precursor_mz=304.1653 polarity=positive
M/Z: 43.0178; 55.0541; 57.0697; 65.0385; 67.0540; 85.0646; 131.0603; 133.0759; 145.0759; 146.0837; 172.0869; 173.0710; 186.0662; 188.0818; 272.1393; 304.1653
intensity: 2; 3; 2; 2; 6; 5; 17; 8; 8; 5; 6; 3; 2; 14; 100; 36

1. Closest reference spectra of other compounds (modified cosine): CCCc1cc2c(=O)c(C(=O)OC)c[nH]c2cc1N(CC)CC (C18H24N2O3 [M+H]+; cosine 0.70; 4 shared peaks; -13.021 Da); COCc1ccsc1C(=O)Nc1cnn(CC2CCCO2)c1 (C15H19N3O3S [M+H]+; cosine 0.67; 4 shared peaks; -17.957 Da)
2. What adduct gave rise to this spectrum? [M+H]+
3. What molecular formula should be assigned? C16H21N3O3
4. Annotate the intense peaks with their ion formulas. 272.1393 C15H18N3O2+; 188.0818 C10H10N3O+; 145.0759 C9H9N2+; 133.0759 C8H9N2+; 131.0603 C8H7N2+
5. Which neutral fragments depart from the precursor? CH4O (methanol) to 272.1393
6. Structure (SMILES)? COCc1nc2ccccc2n1CC(=O)NCC1CCCO1
7. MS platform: Orbitrap ID-X, MSn scans merged into one pseudo-MS2
8. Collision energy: merged NCE 20/30/40/60
